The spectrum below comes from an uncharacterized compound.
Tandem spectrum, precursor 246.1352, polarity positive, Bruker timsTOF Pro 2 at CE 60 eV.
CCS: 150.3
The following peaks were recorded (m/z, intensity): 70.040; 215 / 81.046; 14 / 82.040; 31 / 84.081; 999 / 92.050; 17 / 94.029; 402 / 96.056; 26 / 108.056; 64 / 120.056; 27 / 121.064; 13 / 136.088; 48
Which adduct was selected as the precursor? [M+H]+. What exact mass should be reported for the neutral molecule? 245.1277. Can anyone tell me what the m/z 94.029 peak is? C5H4NO+. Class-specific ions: 84.081 = tetrahydropyridinium (piperidine type). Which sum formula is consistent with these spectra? C12H15N5O. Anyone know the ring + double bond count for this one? 8. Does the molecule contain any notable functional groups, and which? amide, piperidine. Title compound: 1-(1H-pyrrole-2-carbonyl)-2-(1H-1,2,4-triazol-3-yl)piperidine. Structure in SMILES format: O=C(c1ccc[nH]1)N1CCCCC1c1nc[nH]n1.
